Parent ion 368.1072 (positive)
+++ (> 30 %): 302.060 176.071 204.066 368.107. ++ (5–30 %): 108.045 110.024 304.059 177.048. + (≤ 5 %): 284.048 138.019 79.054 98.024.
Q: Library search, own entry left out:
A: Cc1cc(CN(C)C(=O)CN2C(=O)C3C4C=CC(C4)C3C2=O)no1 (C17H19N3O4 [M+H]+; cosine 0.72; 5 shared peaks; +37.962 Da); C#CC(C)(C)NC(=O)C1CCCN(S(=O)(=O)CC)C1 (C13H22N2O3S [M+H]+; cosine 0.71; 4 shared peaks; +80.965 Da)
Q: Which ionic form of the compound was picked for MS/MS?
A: [M+H]+
Q: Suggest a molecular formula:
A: C19H17N3O3S
Q: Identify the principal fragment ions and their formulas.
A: 302.060 C14H12N3O3S+; 204.066 C11H10NO3+; 176.071 C10H10NO2+
Q: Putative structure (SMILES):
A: N#Cc1c(NC(=O)CN2C(=O)C3C4C=CC(C4)C3C2=O)sc2c1CCC2
Q: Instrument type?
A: Bruker timsTOF Pro 2
Q: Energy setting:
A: 20 eV
Q: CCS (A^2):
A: 183.3
